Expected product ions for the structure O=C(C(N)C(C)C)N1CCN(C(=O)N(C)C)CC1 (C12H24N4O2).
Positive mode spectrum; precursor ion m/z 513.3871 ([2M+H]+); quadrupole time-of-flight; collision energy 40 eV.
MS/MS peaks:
strong (>30%): 257.1971 [C12H25N4O2+]
medium (5-30%): 72.0812 [C4H10N+] 113.0716 [C5H9N2O+] 158.1298 [C7H16N3O+] 159.1267 198.1226 [C9H16N3O2+]
Collision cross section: 218.7
